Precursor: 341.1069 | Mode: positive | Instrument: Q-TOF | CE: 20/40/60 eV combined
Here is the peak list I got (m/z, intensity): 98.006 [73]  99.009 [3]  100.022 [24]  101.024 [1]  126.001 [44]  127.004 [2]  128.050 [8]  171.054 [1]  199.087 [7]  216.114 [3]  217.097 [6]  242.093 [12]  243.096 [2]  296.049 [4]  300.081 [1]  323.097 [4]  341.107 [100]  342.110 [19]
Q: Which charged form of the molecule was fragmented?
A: [M+H]+
Q: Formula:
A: C17H16N4O2S
Q: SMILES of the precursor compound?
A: CCNC(=O)c1cc(NC(=O)c2cnc(C)s2)nc2ccccc12
